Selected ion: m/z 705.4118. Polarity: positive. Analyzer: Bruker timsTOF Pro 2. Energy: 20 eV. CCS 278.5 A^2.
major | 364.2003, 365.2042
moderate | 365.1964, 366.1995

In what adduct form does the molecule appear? [2M+Na]+
What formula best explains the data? C20H27N3O2
